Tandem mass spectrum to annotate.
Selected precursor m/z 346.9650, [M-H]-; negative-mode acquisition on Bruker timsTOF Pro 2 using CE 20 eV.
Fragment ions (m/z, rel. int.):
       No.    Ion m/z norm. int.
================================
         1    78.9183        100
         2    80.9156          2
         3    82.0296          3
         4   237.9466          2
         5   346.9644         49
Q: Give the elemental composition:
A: C12H8BrF3N2O2
Q: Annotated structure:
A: FC(F)(F)c1ccc(Br)c(NC(=O)Cc2ccon2)c1
